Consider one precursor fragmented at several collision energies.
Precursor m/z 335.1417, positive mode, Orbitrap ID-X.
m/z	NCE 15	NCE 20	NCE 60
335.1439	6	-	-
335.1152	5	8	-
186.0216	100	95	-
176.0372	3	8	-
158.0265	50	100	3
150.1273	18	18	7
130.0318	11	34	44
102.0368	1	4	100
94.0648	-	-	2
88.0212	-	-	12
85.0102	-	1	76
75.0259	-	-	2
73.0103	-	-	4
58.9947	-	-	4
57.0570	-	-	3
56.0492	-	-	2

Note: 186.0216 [C7H8NO3S+] is the top peak at low CE, replaced by 102.0368 [C4H8NS+] once the energy is high.
Adduct: [M+H]+
Fragments: 186.0216 C7H8NO3S+; 158.0265 C6H8NO2S+; 150.1273 C10H16N+; 130.0318 C5H8NOS+; 102.0368 C4H8NS+; 88.0212 C3H6NS+; 85.0102 C4H5S+
Formula: C17H22N2O3S
Smiles: CCCCc1ccc(NC(=O)CN2C(=O)CSC(C)C2=O)cc1
Name: N-(4-butylphenyl)-2-(2-methyl-3,5-dioxothiomorpholin-4-yl)acetamide
